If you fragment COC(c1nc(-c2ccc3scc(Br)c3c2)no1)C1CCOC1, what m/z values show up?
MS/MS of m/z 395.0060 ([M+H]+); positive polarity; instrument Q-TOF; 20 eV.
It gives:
395.0060; 8 C16H16BrN2O3S+ | 264.9433; 100 C10H6BrN2S+ | 252.9432; 3 C9H6BrN2S+ | 115.0759; 33 C6H11O2+ | 85.0657; 28 C5H9O+ | 83.0497; 44 C5H7O+
